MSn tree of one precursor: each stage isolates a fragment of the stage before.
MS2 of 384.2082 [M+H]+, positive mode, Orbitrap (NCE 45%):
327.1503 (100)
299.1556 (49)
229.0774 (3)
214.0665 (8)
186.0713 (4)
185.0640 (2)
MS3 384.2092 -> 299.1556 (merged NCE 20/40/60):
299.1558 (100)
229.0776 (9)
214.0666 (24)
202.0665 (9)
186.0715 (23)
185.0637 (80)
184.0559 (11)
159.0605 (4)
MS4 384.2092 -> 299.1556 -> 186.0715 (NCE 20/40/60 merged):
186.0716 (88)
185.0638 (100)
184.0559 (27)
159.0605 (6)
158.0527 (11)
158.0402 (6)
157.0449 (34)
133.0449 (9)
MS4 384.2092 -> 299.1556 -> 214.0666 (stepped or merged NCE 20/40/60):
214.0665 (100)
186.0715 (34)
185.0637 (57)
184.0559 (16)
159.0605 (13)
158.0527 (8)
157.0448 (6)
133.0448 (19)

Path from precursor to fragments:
C22H27FN3O2+ -(C4H7NO)-> C18H20FN2O+ -(C6H11NO)-> C12H9FN+
C22H27FN3O2+ -(C4H7NO)-> C18H20FN2O+ -(C5H11N)-> C13H9FNO+
Formula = C22H26FN3O2
Class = Pyridines and derivatives / Phenylpyridines
Smiles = Fc1cc(C(=O)NC2CC2)cc(-c2ccc(C(=O)NCC(C)(C)C)cn2)c1C
Name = Losmapimod
